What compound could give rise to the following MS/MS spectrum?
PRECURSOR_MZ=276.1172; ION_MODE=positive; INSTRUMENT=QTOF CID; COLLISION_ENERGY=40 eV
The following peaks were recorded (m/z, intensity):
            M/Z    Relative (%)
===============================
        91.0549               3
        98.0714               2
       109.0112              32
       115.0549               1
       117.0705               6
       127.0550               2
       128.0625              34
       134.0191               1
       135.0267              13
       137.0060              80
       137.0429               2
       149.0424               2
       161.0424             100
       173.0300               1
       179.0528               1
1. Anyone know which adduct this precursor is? [M+H]+
2. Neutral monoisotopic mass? 275.1092
3. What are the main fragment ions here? 161.0424 C10H9S+; 137.0060 C7H5OS+; 135.0267 C8H7S+; 109.0112 C6H5S+
4. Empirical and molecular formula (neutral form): C14H17N3OS
5. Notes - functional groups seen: amide; thioether; benzene ring; pyrazole
6. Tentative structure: Cc1cc(NC(=O)c2ccccc2SC(C)C)[nH]n1
